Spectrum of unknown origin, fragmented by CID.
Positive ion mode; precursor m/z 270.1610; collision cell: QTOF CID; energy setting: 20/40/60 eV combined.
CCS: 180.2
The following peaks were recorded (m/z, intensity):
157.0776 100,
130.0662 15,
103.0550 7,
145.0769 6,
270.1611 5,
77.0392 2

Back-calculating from [M+H]+, 270.1610 - 1.0073 yields a neutral mass of 269.1537 Da.
Candidates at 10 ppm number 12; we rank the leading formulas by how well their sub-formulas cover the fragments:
C16H19N3O +3.4 ppm, 100%
C9H16FN9 +9.1 ppm, 100%
C13H20FN3O2 -0.9 ppm, 7%
C14H24NO2P -2.8 ppm, 7%
No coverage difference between C16H19N3O and C9H16FN9 was observed; formula = C16H19N3O (+3.4 ppm, RDBE 9).
Interpretation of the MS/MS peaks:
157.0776 C10H9N2+, loss of C6H11NO
145.0769 C9H9N2+, loss of C7H11NO
130.0662 C9H8N+, loss of C7H12N2O
Suggested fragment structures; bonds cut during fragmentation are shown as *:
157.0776 *Cc1ccc(-c2c[nH]cn2)cc1
145.0769 *c1ccc(-c2c[nH]cn2)cc1
Identity: N-{[4-(1H-imidazol-4-yl)phenyl]methyl}-2-(1-methylcyclopropyl)acetamide, C16H19N3O, structure CC1(CC(=O)NCc2ccc(-c3c[nH]cn3)cc2)CC1.
